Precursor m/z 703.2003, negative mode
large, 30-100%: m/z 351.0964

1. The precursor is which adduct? [2M-H]-
2. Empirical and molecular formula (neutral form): C17H15F3N2O3
3. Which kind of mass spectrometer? Bruker timsTOF Pro 2
4. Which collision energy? 20 eV
5. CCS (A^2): 247.1
